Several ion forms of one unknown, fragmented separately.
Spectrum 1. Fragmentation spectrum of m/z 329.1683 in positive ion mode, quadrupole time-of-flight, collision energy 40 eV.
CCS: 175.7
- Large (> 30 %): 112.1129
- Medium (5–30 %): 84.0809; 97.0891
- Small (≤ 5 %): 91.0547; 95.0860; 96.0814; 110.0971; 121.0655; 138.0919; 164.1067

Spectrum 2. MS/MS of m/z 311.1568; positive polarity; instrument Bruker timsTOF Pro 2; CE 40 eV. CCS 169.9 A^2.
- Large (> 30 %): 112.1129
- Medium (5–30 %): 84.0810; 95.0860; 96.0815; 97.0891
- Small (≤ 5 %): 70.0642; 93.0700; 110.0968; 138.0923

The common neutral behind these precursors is 328.1610 from 329.1683 as [M+H]+, 328.1601 from 311.1568 as [M+H-H2O]+.
FORMULA	C16H22F2N2O3
FRAGMENTS	from the [M+H]+ precursor, 112.1129 C7H14N+; 97.0891 C6H11N+; 96.0814 C6H10N+; 95.0860 C7H11+; 84.0809 C5H10N+
SMILES	CC(C)(O)C1CCCN1C(=O)NCCOc1ccc(F)cc1F
NAME	N-[2-(2,4-difluorophenoxy)ethyl]-2-(2-hydroxypropan-2-yl)pyrrolidine-1-carboxamide
